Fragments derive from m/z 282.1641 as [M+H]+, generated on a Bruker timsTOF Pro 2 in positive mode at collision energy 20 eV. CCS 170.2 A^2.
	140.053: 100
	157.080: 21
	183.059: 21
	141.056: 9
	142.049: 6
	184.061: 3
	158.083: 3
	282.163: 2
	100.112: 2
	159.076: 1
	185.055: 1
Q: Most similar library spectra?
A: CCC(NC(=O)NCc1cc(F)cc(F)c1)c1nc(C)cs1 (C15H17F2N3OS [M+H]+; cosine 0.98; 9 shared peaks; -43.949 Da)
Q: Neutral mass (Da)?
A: 281.1562
Q: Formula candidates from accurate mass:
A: C14H23N3OS (+2.3 ppm), C9H18F3N7 (-2.7 ppm), C13H25ClFNO2 (+3.7 ppm), C11H21F2N3O3 (+6.1 ppm), C16H21F2NO (-8.2 ppm); 15 CHNOPSFCl formulas within 10 ppm
Q: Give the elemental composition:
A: C14H23N3OS
Q: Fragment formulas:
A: 183.059 C8H11N2OS+; 157.080 C7H13N2S+; 140.053 C7H10NS+
Q: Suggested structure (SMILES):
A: CCc1cnc(C(C)NC(=O)NCC2(CC)CC2)s1
Q: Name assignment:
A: 1-[1-(5-ethyl-1,3-thiazol-2-yl)ethyl]-3-[(1-ethylcyclopropyl)methyl]urea
